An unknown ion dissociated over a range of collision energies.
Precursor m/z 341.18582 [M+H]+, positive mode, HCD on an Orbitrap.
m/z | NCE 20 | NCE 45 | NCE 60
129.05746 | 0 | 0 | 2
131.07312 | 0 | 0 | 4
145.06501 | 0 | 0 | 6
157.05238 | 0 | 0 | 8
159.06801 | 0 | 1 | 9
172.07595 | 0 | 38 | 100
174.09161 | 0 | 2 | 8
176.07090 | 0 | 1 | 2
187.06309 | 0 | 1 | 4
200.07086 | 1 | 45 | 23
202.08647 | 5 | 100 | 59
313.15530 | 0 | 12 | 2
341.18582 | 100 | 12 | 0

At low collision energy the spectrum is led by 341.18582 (C20H25N2O3+); at high energy, 172.07595 (C11H10NO+) takes over.
Q: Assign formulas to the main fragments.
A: 313.15530 C18H21N2O3+, 202.08647 C12H12NO2+, 200.07086 C12H10NO2+, 172.07595 C11H10NO+
Q: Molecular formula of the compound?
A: C20H24N2O3
Q: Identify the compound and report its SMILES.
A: COc1ccc2nc(C)c(C(=O)N3CCOCC4(CCC4)C3)cc2c1
